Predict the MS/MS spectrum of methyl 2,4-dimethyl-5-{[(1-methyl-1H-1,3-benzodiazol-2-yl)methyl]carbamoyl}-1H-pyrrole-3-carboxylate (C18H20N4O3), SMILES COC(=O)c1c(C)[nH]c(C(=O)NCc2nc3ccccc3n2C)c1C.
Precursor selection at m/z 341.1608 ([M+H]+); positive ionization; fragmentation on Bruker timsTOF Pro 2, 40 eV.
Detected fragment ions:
**+++, > 30 %** 145.0768 [C9H9N2+]
**++, 5–30 %** 188.0829 [C10H10N3O+] / 180.0664 [C9H10NO3+] / 162.1036 [C9H12N3+]
**+, ≤ 5 %** 148.0401 [C8H6NO2+] / 120.0450 [C7H6NO+]
Collision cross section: 188.2
